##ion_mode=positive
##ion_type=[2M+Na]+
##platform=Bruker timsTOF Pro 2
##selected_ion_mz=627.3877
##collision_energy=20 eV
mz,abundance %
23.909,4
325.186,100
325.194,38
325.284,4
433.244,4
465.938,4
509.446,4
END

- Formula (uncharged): C18H26N2O2
